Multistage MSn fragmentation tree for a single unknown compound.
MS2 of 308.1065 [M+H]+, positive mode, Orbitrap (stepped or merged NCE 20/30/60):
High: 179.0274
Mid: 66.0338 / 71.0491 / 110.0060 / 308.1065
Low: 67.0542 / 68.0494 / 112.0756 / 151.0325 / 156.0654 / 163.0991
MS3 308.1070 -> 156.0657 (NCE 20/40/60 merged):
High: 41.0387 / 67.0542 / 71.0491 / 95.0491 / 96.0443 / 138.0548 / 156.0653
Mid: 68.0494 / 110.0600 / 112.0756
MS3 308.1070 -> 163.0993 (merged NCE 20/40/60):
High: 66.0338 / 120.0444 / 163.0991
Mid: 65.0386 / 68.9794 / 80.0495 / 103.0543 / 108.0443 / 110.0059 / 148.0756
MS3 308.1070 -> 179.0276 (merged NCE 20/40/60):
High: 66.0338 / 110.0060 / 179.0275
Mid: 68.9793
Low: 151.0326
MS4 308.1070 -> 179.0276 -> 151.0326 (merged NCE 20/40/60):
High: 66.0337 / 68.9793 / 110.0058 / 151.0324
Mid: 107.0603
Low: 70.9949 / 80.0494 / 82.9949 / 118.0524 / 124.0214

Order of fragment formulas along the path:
C14H18N3O3S+ -(C7H8N2S)-> C7H10NO3+
C14H18N3O3S+ -(C6H11NO2)-> C8H7N2OS+ -(CO)-> C7H7N2S+
FORMULA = C14H17N3O3S
SMILES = Cc1nn(C)c2sc(C(=O)N3CCC(CC(=O)O)C3)cc12
